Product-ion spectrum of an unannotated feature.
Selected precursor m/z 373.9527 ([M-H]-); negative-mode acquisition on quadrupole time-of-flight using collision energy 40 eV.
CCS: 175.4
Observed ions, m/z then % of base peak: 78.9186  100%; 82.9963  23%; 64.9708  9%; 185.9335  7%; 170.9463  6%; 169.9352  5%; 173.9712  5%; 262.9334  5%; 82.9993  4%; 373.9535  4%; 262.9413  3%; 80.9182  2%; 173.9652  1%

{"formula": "C13H14BrNO3S2", "smiles": "C(NS(=O)(=O)c1ccc(Br)c(OCC)c1)c1cccs1"}
